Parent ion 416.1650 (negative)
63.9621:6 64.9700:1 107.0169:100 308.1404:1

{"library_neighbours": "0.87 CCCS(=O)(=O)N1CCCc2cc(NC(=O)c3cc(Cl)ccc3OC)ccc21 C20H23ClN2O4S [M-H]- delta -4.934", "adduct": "[M-H]-", "candidate_formulas": "C21H27N3O4S (+0.1 ppm), C15H33Cl2N5O2S (-2.2 ppm), C24H26F3NS (-3.7 ppm); 66 CHNOPSFCl formulas within 5 ppm", "formula": "C21H27N3O4S", "smiles": "CCCS(=O)(=O)N1CCCc2cc(NC(=O)Nc3ccccc3OCC)ccc21", "instrument": "Orbitrap ID-X", "collision_energy": "15% (normalized)"}
